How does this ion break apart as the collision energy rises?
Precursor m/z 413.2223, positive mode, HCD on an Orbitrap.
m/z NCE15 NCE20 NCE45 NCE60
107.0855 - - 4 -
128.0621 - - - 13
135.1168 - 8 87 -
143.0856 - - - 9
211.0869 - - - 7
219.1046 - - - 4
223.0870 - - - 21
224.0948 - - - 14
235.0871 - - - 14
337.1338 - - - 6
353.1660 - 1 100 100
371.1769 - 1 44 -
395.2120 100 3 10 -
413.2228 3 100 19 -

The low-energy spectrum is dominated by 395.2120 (C27H27N2O+), the high-energy spectrum by 353.1660 (C24H21N2O+).
{"adduct": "[M+H]+", "fragments": "395.2120 C27H27N2O+; 371.1769 C24H23N2O2+; 353.1660 C24H21N2O+; 235.0871 C15H11N2O+; 135.1168 C10H15+; 128.0621 C10H8+", "formula": "C27H28N2O2", "name": "(E)-LHF-535", "smiles": "CC(C)Oc1ccc(-n2cnc3cc(C=Cc4ccc(C(C)(C)O)cc4)ccc32)cc1"}
